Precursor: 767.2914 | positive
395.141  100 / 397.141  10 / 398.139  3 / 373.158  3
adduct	[2M+Na]+
formula	C20H24N2O3S
instrument	Bruker timsTOF Pro 2
collision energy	40 eV
ccs	272.8
